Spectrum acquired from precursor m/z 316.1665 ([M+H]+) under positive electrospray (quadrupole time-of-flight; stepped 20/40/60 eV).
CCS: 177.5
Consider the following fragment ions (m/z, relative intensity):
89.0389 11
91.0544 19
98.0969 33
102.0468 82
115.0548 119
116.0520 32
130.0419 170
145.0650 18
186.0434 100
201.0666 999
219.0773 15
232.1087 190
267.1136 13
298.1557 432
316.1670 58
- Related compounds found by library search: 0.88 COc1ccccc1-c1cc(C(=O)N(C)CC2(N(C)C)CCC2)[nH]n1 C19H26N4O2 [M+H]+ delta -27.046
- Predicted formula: C17H21N3O3
- Main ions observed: 298.1557 C17H20N3O2+, 232.1087 C12H14N3O2+, 201.0666 C11H9N2O2+, 186.0434 C10H6N2O2+, 98.0969 C6H12N+
- Losses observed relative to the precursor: H2O (water) to 298.1557
- Structure, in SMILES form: COc1ccccc1-c1cc(C(=O)N(C)CC2(CO)CC2)[nH]n1
